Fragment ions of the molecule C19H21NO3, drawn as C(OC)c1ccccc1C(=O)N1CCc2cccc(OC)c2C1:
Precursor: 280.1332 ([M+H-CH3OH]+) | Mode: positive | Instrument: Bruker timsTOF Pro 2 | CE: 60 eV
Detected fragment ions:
91.0555 100
103.0537 25
118.0650 30
132.0593 24
CCS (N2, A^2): 161.6
